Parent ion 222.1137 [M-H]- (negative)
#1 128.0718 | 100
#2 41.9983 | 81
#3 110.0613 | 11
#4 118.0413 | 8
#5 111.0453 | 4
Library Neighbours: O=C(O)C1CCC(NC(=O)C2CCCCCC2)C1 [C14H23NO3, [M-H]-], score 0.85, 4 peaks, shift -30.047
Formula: C12H17NO3
Fragments: 128.0718 C6H10NO2-; 111.0453 C6H7O2-; 110.0613 C6H8NO-; 41.9983 CNO-
Rdbe: 5
Smiles: O=C(O)C1CCC(NC(=O)C2CC=CC2)C1
Instrument: Orbitrap ID-X
Collision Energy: NCE 60
